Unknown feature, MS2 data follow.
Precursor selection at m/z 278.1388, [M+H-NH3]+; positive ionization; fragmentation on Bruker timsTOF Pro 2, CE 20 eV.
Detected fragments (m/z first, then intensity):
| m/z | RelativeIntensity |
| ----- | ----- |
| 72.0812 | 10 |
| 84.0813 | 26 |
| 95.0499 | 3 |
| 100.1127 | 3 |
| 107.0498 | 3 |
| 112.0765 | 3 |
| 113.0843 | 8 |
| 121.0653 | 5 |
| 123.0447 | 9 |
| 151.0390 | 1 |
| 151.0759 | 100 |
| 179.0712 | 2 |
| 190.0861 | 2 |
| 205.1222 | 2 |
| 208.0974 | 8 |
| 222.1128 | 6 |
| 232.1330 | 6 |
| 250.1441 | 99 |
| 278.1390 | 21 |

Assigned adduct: [M+H-NH3]+. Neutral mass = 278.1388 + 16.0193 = 294.1581 Da.
Accurate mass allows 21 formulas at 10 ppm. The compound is C15H22N2O4 (+0.4 ppm, 6 rings plus double bonds).
Major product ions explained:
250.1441 C14H20NO3+, loss of carbon monoxide (CO)
232.1330 C14H18NO2+, loss of CH2O2
222.1128 C12H16NO3+, loss of C3H4O
208.0974 C11H14NO3+, loss of C4H6O
151.0759 C9H11O2+, loss of C6H9NO2
123.0447 C7H7O2+, loss of C8H13NO2
113.0843 C6H11NO+, loss of C9H9O3
84.0813 C5H10N+, loss of C10H10O4
72.0812 C4H10N+, loss of C11H10O4
These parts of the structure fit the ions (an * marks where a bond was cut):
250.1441 *C(C)(C)CNC(=O)COc1ccccc1OCC
222.1128 *Oc1ccccc1OCC(=O)NCC(*)(C)C
208.0974 *CNC(=O)COc1ccccc1OCC
151.0759 *COc1ccccc1OCC
In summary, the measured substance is C(C)Oc1ccccc1OCC(=O)NCC(C)(C)C(N)=O, of composition C15H22N2O4.
